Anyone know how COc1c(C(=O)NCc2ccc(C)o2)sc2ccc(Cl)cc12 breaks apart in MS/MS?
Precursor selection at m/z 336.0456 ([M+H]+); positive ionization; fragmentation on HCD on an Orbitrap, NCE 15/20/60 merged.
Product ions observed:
43.018 3
67.054 2
95.049 100
224.977 46
227.964 15
242.004 26
254.004 6
336.043 3
